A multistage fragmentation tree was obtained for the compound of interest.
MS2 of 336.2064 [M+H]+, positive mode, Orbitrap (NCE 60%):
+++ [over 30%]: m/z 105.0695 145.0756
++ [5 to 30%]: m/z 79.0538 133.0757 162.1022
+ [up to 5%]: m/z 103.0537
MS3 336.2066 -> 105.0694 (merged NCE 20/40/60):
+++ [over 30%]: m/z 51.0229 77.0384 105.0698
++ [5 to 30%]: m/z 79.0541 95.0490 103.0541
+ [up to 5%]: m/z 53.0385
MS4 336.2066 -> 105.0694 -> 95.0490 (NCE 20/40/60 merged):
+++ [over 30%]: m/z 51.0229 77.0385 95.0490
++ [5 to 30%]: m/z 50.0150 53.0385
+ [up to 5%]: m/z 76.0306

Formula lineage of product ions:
C21H26N3O+ -(C13H17N3O)-> C8H9+
What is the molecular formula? C21H25N3O
In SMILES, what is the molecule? CC(C)C(=O)NCCc1nc2ccccc2n1C(C)c1ccccc1
